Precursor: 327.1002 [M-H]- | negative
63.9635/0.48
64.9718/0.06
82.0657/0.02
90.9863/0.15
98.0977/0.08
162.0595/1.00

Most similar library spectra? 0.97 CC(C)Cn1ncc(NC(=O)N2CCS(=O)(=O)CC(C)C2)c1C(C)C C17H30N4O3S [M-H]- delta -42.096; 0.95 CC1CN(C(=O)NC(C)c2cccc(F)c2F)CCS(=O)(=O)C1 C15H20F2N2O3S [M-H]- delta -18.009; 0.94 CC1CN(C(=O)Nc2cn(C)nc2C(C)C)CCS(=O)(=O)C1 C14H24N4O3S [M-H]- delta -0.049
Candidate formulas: C16H21ClO5 (-0.8 ppm), C12H19F3N2O3S (+1.9 ppm), C12H22F2N2O2S2 (-4.9 ppm); 66 CHNOPSFCl formulas within 10 ppm
Neutral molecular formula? C12H19F3N2O3S
Which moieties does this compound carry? sulfone; urea; trifluoromethyl
Canonical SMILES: C1CC1(CNC(=O)N1CCS(=O)(=O)CCC1C)C(F)(F)F
Instrument: Bruker timsTOF Pro 2
Collision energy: 40 eV
CCS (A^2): 167.2
